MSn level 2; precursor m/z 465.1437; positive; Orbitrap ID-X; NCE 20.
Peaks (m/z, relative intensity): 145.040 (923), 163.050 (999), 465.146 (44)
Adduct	[M+H]+
Neutral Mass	464.1364
Precursor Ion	C23H22ClN6O3+
Fragments	163.050 C8H7N2O2+, 145.040 C8H5N2O+
Formula	C23H21ClN6O3
Rdbe	16
Groups	amide; methoxy; pyridine; imidazole; pyrimidine; aryl chloride
Smiles	COCCOc1nc(-c2ccc(Cl)nc2)nc2c1CN(C(=O)c1ncn3ccccc13)CC2
Name	THPP-1
